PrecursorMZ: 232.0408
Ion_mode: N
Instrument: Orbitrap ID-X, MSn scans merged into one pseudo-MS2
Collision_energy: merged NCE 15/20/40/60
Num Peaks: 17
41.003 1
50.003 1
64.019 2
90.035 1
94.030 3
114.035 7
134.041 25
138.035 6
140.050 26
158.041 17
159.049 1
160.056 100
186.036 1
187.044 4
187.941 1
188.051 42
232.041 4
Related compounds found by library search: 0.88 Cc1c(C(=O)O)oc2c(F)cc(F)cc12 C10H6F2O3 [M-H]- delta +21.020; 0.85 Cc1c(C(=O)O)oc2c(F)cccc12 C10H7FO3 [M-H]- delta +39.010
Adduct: [M-H]-
Monoisotopic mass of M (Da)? 233.0488
Which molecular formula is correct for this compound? C12H8FNO3
Substructures: carboxylic acid; benzene ring; pyridine; aryl fluoride
SMILES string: O=C(O)c1ccc(=O)n(-c2ccc(F)cc2)c1
